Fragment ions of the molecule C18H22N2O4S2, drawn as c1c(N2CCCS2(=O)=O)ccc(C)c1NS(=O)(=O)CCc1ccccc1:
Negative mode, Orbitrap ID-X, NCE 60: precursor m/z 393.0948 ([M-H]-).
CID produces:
strong (>30%): 63.962 133.077 161.108
medium (5-30%): 64.970 225.070
